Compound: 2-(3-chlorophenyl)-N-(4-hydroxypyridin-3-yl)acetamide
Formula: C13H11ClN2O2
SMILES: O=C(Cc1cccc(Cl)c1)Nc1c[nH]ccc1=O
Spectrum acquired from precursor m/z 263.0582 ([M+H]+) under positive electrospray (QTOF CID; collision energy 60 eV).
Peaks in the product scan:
big peaks:
111.0559 125.0159
mid-size peaks:
89.0395 93.0455 94.0294 99.0003
small peaks:
84.0450
Collision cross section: 160.8
